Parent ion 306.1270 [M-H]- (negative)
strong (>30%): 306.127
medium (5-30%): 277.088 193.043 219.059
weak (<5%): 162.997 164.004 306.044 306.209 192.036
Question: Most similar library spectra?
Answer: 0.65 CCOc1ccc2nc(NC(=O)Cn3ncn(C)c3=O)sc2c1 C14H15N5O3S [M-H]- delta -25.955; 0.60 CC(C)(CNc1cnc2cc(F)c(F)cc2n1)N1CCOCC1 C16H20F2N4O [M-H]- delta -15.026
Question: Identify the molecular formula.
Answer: C15H21N3O2S
Question: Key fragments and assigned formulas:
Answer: 277.088 C13H15N3O2S-; 219.059 C11H11N2OS-; 193.043 C9H9N2OS-
Question: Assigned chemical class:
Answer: Organoheterocyclic compounds > Benzimidazoles
Question: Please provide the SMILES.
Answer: CCOc1ccc2nc(SCCN3CCOCC3)[nH]c2c1
Question: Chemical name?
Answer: Fabomotizole
Question: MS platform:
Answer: Orbitrap ID-X
Question: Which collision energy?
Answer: NCE 20%
